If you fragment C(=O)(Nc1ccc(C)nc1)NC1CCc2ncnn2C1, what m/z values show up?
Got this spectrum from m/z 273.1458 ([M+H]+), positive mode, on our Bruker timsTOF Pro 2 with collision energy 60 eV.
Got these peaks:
strong (>30%): 135.0561
medium (5-30%): 80.0498 82.0655 83.0480 91.0296 92.0500 107.0608 109.0765 119.0245 122.0722 165.0778
weak (<5%): 78.0342 95.0611 96.0562 120.0567 134.0481
